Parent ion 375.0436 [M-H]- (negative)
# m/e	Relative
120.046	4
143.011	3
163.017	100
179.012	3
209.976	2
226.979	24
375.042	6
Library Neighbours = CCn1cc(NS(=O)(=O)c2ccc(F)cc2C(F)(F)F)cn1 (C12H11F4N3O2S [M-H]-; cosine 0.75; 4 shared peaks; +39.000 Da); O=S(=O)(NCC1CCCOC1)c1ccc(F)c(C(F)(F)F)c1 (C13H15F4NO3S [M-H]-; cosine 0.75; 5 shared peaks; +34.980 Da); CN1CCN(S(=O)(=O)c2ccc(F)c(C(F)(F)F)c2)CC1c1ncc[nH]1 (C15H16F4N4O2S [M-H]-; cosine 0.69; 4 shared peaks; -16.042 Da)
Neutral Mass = 376.0505
Candidate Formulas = C15H12F4N2O3S (+1.1 ppm), C8H16ClF3N2O9 (+3.3 ppm), C10H13FN8O3S2 (-7.3 ppm), C17H11ClF2N4O2 (-7.9 ppm); 192 CHNOPSFCl formulas within 10 ppm
Formula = C15H12F4N2O3S
Fragments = 226.979 C7H3F4O2S-, 163.017 C7H3F4-, 120.046 C7H6NO-
Smiles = c1(C(N)=O)ccc(CNS(=O)(=O)c2ccc(F)c(C(F)(F)F)c2)cc1
Instrument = Bruker timsTOF Pro 2
Collision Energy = 40 eV
Ccs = 177.7
